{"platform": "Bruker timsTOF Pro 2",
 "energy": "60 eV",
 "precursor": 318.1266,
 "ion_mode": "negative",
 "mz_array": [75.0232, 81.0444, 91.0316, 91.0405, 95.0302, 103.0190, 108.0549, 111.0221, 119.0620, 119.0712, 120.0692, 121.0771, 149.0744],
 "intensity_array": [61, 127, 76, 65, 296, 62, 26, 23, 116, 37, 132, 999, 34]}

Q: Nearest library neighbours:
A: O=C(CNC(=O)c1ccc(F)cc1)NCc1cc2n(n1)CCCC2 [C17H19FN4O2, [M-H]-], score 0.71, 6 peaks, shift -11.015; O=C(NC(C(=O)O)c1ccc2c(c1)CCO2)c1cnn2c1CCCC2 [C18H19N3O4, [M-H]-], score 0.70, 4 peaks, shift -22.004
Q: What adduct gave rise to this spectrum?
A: [M-H]-
Q: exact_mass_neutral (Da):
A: 319.1332
Q: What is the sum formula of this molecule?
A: C16H18FN3O3
Q: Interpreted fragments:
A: 121.0771 C7H9N2-; 120.0692 C7H8N2-; 95.0302 C6H4F-
Q: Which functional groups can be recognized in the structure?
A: amide, methoxy, benzene ring, imidazole, aryl fluoride
Q: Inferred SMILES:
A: COc1ccc(F)cc1C(=O)NC1(c2nc(C)c[nH]2)CCOC1
